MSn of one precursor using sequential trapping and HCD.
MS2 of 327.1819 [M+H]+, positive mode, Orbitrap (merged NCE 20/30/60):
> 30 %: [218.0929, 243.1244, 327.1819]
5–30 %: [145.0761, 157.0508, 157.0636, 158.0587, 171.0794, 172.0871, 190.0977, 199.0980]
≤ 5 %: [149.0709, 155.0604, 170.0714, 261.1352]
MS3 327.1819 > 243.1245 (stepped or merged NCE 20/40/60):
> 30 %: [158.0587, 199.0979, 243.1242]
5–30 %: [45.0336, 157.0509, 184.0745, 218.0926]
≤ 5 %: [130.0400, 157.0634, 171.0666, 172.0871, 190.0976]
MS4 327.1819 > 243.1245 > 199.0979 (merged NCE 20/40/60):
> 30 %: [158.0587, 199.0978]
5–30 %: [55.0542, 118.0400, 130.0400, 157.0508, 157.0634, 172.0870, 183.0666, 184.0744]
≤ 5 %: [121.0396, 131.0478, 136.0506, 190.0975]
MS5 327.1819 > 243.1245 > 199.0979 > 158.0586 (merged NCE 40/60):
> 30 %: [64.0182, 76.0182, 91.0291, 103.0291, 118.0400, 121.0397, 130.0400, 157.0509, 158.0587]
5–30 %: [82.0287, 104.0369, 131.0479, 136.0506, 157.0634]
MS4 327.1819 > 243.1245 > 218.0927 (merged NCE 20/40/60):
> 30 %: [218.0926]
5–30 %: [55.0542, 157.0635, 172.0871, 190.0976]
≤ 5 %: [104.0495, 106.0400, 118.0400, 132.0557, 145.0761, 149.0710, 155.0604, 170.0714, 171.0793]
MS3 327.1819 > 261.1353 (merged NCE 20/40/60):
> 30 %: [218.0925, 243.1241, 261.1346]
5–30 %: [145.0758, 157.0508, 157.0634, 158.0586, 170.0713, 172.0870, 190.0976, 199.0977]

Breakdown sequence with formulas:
C18H23N4O2+ -(C5H8O)-> C13H15N4O+ -(C2H4O)-> C11H11N4+ -(C3H5)-> C8H6N4+
C18H23N4O2+ -(C5H6)-> C13H17N4O2+
Identify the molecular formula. C18H22N4O2
Give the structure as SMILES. O=C(c1ccnc2nc(CC3CC3)[nH]c12)N1CCOCC12CCC2
